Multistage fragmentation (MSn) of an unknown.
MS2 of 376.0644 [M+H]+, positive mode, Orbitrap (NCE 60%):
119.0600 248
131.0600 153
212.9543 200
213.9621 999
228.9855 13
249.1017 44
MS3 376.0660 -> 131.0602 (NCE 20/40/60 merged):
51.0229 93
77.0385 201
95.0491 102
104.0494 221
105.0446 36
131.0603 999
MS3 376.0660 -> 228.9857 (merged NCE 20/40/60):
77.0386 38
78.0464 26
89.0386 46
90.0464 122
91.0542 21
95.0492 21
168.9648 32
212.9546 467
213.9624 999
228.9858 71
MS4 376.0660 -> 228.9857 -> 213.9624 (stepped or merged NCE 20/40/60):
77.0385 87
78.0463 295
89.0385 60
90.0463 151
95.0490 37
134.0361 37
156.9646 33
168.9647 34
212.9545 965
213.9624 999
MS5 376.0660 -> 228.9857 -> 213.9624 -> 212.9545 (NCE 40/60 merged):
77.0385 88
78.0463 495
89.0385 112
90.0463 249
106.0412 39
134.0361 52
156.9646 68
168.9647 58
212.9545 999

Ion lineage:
C17H19BrN3O2+ -(C9H12BrNO2)-> C8H7N2+
C17H19BrN3O2+ -(C8H9N3)-> C9H10BrO2+ -(CH3)-> C8H7BrO2+ -(H)-> C8H6BrO2+
Chemical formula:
C17H18BrN3O2
Translate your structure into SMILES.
COc1cc(Br)cc(CNCc2nc3ccccc3[nH]2)c1OC
